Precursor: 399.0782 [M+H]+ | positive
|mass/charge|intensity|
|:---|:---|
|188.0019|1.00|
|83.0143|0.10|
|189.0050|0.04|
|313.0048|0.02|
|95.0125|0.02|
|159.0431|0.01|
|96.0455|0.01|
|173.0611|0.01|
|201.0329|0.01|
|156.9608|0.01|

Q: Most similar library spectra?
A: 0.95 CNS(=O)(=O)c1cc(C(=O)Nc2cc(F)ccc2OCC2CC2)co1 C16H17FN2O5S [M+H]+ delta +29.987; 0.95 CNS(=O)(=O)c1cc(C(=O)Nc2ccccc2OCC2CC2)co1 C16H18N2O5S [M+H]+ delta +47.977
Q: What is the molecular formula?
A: C17H19ClN2O5S
Q: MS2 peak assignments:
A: 188.0019 C6H6NO4S+
Q: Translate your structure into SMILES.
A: CNS(=O)(=O)c1cc(C(=O)Nc2cc(Cl)ccc2OCC2CCC2)co1
Q: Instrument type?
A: Bruker timsTOF Pro 2
Q: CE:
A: 40 eV
Q: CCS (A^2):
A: 280.5
